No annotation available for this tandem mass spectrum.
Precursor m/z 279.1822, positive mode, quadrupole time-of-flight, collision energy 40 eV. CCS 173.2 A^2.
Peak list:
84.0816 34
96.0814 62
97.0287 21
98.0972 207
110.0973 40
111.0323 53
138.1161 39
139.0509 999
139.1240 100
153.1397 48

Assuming [M+H]+, what neutral mass results? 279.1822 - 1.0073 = 278.1749 Da.
Filtering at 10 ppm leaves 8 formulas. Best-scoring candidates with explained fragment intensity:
C11H23FN4O3 -1.8 ppm, 38%
C14H22N4O2 +2.3 ppm, 99%
C12H27N2O3P -3.6 ppm, 33%
C9H23ClN8 +5.4 ppm, 33%
Preferred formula C14H22N4O2 -- +2.3 ppm, RDBE 6, strongest fragment support.
Product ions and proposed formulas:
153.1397 C9H17N2+, loss of C5H6N2O2
139.1240 C8H15N2+, loss of C6H8N2O2
139.0509 C6H7N2O2+, loss of C8H16N2
98.0972 C6H12N+, loss of C8H11N3O2
96.0814 C6H10N+, loss of C8H13N3O2
Identified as n1(C)nc(C(=O)O)cc1CN1CCN2CCCCC2C1 (molecular formula C14H22N4O2).
